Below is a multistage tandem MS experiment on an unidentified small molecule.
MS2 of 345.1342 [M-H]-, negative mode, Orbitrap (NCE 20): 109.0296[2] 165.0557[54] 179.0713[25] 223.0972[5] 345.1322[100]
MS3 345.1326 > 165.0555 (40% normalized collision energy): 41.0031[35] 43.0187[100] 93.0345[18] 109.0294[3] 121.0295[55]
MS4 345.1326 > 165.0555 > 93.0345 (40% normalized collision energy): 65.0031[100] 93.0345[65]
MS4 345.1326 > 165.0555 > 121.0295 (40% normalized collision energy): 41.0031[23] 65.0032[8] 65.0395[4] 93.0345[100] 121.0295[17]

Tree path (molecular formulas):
C19H21O6- -(C10H12O3)-> C9H9O3- -(C3H4O2)-> C6H5O-
C19H21O6- -(C10H12O3)-> C9H9O3- -(C2H4O)-> C7H5O2-
{"formula": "C19H22O6", "smiles": "O=C(CCc1ccc(O)c(O)c1)CCC(O)Cc1ccc(O)c(O)c1"}
